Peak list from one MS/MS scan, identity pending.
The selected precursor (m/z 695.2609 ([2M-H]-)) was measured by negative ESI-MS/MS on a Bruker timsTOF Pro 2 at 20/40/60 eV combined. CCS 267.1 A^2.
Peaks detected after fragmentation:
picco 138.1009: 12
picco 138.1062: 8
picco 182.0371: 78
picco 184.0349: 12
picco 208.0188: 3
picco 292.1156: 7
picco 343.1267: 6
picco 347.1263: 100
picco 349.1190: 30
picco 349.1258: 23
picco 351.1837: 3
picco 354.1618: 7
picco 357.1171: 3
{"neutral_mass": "348.1353", "formula": "C17H21ClN4O2", "groups": "urea, benzene ring, pyrazole, aryl chloride", "smiles": "CCCc1cc(NC(=O)NC2CCOc3c(Cl)cccc32)n(C)n1"}
